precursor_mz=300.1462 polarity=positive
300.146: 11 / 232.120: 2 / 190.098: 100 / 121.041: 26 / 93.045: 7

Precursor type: [M+H]+. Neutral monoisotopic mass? 299.1382. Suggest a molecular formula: C15H17N5O2. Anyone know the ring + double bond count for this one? 10. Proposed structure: Cc1cnc(C(=O)N2CCCC2c2noc(C3CC3)n2)cn1. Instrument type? Bruker timsTOF Pro 2. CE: 20 eV. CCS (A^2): 168.7.
